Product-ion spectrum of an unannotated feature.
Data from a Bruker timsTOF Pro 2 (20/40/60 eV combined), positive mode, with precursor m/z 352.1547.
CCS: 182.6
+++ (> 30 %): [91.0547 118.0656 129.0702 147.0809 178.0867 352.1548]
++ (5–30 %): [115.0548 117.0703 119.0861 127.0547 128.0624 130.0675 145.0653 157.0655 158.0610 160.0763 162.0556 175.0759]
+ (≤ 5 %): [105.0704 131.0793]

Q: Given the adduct [M+H]+, what is the neutral mass? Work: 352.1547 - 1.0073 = 351.1474 Da.
How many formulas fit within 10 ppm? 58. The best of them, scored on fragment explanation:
C14H21N7O2S -0.9 ppm, 95%
C21H21NO4 +1.0 ppm, 95%
C18H22FNO5 -2.2 ppm, 95%
Parsimony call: C21H21NO4 (+1.0 ppm, RDBE 12) beats C14H21N7O2S, which covers the fragments equally but needs more heteroatom kinds.
Product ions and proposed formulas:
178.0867 C10H12NO2+, loss of C11H10O2
147.0809 C10H11O+, loss of C11H11NO3
145.0653 C10H9O+, loss of C11H13NO3
130.0675 C9H8N+, loss of C12H14O4
129.0702 C10H9+, loss of C11H13NO4
128.0624 C10H8+, loss of C11H14NO4
127.0547 C10H7+, loss of C11H15NO4
118.0656 C8H8N+, loss of C13H14O4
91.0547 C7H7+, loss of C14H15NO4; benzyl/tropylium
The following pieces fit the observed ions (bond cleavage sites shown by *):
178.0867 *N1CC(CC(=O)O)c2ccccc21
147.0809 *C1COCC1c1ccccc1
145.0653 *C1COCC1c1ccccc1
130.0675 *CC1CN(*)c2ccccc21
These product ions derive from O=C(O)CC1CN(C(=O)C2COCC2c2ccccc2)c2ccccc21, molecular formula C21H21NO4.
